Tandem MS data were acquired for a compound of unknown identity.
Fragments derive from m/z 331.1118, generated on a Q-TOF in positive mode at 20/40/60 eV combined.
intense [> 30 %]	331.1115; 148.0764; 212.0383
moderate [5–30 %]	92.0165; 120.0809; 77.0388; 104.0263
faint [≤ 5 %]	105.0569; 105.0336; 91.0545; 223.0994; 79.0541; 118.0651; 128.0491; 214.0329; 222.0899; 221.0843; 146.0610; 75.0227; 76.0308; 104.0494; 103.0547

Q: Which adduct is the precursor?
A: [M+H]+
Q: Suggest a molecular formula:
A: C17H18N2O3S
Q: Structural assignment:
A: CN(C)S(=O)(=O)c1ccc(C(=O)N2CCc3ccccc32)cc1
